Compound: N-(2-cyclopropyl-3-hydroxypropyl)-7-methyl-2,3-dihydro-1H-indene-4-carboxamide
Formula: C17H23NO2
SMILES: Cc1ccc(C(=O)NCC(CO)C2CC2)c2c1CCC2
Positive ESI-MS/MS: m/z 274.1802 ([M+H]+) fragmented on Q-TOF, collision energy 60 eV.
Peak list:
strong (>30%): 91.0545 [C7H7+] 115.0546 [C9H7+] 116.0623 [C9H8+]
medium (5-30%): 103.0543 [C8H7+] 128.0623 [C10H8+] 129.0702 [C10H9+] 131.0859 [C10H11+] 159.0811 [C11H11O+]
weak (<5%): 105.0704 [C8H9+] 127.0555 [C10H7+]
